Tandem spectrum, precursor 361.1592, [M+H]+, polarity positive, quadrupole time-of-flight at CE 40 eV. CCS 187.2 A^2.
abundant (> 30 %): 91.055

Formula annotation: C19H24N2O3S
Determine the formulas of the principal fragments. 91.055 C7H7+
Structure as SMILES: O=S(=O)(Cc1ccccc1)NCC1CN(Cc2ccccc2)CCO1
State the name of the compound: N-[(4-benzylmorpholin-2-yl)methyl]-1-phenylmethanesulfonamide
